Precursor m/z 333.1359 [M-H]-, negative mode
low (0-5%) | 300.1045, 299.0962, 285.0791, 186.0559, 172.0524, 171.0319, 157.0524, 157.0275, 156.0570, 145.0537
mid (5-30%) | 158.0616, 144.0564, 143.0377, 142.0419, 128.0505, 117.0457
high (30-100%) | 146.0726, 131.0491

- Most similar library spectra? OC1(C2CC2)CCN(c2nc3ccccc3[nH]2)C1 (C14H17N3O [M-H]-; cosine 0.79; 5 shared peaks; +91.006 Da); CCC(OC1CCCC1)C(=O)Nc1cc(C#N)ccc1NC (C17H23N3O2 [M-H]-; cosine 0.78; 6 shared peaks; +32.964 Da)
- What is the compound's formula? C19H18N4O2
- Key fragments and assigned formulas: 172.0524 C9H6N3O-; 158.0616 C10H8NO-; 146.0726 C8H8N3-; 144.0564 C8H6N3-; 142.0419 C8H4N3-; 131.0491 C9H7O-; 128.0505 C9H6N-; 117.0457 C7H5N2-
- Calculate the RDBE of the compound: 13
- Functional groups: amide; methoxy; aniline nitrogen; nitrile; benzene ring; indole
- Report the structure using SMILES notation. CNc1ccc(C#N)cc1NC(=O)Cc1c[nH]c2ccc(OC)cc12
- Identify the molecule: N-[5-cyano-2-(methylamino)phenyl]-2-(5-methoxy-1H-indol-3-yl)acetamide
- MS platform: Bruker timsTOF Pro 2
- Which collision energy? 40 eV
- CCS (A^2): 177.7
